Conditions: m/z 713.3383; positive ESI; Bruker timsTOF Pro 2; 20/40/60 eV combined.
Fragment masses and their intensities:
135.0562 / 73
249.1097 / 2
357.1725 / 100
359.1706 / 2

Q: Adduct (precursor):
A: [2M+H]+
Q: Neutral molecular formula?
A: C19H21FN4O2
Q: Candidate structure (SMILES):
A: O=C(c1ccc(F)cc1)N1CCCN(C(=O)c2cnn3c2CCC3)CC1
Q: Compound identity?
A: 1-(4-fluorobenzoyl)-4-{4H,5H,6H-pyrrolo[1,2-b]pyrazole-3-carbonyl}-1,4-diazepane
